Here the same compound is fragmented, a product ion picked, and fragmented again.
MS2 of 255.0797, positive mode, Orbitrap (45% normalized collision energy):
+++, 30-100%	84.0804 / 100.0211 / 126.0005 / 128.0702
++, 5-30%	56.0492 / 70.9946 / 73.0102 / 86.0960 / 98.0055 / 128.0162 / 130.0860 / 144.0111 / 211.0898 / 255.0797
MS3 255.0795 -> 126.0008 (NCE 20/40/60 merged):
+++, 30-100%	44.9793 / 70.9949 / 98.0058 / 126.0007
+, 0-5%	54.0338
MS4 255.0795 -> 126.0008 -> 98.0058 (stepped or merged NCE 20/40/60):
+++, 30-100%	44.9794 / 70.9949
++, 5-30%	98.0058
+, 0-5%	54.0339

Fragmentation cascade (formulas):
C11H15N2O3S+ -(C6H11NO2)-> C5H4NOS+ -(CO)-> C4H4NS+
Question: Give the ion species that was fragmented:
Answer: [M+H]+
Question: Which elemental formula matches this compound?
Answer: C11H14N2O3S
Question: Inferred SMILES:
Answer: Cc1ncsc1C(=O)N1CCCCC1C(=O)O
